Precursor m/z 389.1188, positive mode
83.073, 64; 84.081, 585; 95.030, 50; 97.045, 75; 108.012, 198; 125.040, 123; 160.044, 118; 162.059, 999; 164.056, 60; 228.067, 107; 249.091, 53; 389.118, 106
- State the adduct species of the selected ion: [M+H]+
- Monoisotopic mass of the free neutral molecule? 388.1104
- Molecular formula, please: C16H21FN2O6S
- Main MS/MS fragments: 228.067 C10H11FNO4+; 162.059 C6H12NO2S+; 125.040 C7H6FO+; 108.012 C2H6NO2S+; 84.081 C5H10N+
- Identify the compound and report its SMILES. CS(=O)(=O)N1CCC(N(CC(=O)O)C(=O)COc2ccccc2F)CC1
- Instrument: Bruker timsTOF Pro 2
- CE: 20/40/60 eV combined
- CCS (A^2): 188.3
